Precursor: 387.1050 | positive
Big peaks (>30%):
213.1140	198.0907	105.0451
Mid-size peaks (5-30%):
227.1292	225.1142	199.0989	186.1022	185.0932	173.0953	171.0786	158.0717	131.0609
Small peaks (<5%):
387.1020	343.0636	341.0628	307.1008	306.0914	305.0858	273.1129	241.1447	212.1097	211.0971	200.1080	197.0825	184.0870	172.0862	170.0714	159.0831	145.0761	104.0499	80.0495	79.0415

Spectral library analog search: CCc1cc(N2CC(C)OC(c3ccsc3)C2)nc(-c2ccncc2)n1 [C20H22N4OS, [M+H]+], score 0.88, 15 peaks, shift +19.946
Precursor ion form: [M+H]+
Formula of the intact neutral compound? C19H19ClN4OS
Functional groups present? pyridine; morpholine; thiophene; pyrimidine; aryl chloride
Annotated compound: 2-(5-chlorothiophen-2-yl)-4-[6-ethyl-2-(pyridin-4-yl)pyrimidin-4-yl]morpholine
Tentative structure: CCc1cc(N2CCOC(c3ccc(Cl)s3)C2)nc(-c2ccncc2)n1
Which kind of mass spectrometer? Bruker timsTOF Pro 2
Energy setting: 60 eV
CCS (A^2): 199.4
